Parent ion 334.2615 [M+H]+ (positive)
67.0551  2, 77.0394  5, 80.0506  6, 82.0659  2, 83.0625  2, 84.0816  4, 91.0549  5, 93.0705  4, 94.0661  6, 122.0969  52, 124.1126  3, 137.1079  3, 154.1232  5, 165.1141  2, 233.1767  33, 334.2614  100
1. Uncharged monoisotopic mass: 333.2529
2. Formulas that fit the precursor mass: C15H32FN5O2 (+0.7 ppm), C18H31N5O (+4.1 ppm), C18H39NS2 (+5.5 ppm), C15H35N5OS (-6.0 ppm); 7 CHNOPSFCl formulas within 10 ppm
3. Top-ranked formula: C18H31N5O
4. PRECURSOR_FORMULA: C18H32N5O+
5. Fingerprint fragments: 84.0816 = tetrahydropyridinium (piperidine type)
6. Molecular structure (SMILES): c1c(CN2CCC(NC3CCOCC3)CC2)nnn1C1CCCC1
7. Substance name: 1-[(1-cyclopentyl-1H-1,2,3-triazol-4-yl)methyl]-N-(oxan-4-yl)piperidin-4-amine
8. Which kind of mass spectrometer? Bruker timsTOF Pro 2
9. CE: 20/40/60 eV combined
10. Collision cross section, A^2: 185.7
